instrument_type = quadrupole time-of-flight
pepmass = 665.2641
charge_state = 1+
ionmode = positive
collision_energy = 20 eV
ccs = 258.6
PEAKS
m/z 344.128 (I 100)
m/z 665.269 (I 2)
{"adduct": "[2M+Na]+", "formula": "C17H20FNO4"}
